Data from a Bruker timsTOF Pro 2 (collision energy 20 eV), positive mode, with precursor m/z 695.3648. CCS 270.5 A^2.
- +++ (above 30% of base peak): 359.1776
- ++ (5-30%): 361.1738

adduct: [2M+Na]+
formula: C18H28N2O2S
